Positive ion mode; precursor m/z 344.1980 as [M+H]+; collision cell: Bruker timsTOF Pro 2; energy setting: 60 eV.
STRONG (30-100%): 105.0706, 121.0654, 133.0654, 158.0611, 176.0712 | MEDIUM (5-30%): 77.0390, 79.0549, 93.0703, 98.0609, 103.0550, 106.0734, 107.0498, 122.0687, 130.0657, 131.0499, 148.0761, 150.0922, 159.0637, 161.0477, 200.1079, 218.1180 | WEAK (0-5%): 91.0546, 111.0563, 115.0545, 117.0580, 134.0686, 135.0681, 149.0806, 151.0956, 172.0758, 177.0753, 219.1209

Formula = C19H25N3O3
Smiles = CC(C)(C)c1noc(CCCC(=O)N2CCc3ccc(O)cc3C2)n1
